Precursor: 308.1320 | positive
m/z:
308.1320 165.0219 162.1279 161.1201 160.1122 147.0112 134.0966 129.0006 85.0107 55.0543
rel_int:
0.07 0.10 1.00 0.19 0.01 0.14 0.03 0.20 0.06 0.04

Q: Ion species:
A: [M+H]+
Q: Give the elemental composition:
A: C16H21NO3S
Q: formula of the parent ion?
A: C16H22NO3S+
Q: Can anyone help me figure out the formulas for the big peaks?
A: 162.1279 C11H16N+, 161.1201 C11H15N+, 147.0112 C5H7O3S+, 129.0006 C5H5O2S+, 55.0543 C4H7+
Q: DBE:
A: 7
Q: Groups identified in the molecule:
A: amide; sulfone; benzene ring
Q: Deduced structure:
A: Cc1cc(C)c2c(c1)N(C(=O)C1CCS(=O)(=O)C1)CCC2
Q: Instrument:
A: Orbitrap ID-X
Q: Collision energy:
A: NCE 30%
